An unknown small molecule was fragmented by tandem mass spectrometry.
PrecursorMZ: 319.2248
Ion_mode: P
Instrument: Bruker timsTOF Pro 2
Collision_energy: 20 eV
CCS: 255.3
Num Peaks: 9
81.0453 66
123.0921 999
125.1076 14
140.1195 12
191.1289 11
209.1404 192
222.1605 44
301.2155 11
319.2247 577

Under [M+H]+, neutral M equals 319.2248 - 1.0073 = 318.2175 Da.
Note: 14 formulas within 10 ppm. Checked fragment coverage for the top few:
C13H27FN6O2 -1.3 ppm, 82%
C16H26N6O +2.2 ppm, 100%
C14H31N4O2P -3.0 ppm, 82%
C15H30N2O5 +6.4 ppm, 18%
C13H30N6OS -8.3 ppm, 82%
Most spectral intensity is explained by C16H26N6O; it sits at +2.2 ppm with RDBE 7.
What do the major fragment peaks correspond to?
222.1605 C12H20N3O+, loss of C4H7N3
209.1404 C10H17N4O+, loss of C6H10N2
123.0921 C7H11N2+, loss of C9H16N4O
81.0453 C4H5N2+, loss of C12H22N4O
Output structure CC(C)n1cncc1CN1CCCC(O)(Cc2nncn2C)C1, formula C16H26N6O.
